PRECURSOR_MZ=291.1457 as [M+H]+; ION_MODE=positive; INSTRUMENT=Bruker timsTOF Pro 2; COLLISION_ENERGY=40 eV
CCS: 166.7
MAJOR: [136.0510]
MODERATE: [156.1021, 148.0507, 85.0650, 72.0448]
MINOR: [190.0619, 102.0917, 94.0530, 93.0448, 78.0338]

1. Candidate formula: C14H18N4O3
2. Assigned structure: CC1(NC(=O)CCn2nc3ccccn3c2=O)CCOC1
